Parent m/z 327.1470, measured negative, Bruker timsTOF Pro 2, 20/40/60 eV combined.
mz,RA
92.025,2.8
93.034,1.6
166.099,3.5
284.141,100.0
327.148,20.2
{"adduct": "[M-H]-", "formula": "C17H20N4O3", "smiles": "O=C(Nc1cnn(CC2CCCO2)c1)NC1COc2ccccc21"}
